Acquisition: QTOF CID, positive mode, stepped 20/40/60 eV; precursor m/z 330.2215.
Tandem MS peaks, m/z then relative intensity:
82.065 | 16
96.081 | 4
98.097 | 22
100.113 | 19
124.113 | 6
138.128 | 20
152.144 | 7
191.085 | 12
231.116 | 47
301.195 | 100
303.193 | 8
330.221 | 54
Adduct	[M+H]+
Formula	C16H31N3O2S
Groups	secondary amine; sulfonamide; piperidine
Smiles	CC1CCN(S(=O)(=O)N2CCC(C3NCC3(C)C)CC2)CC1
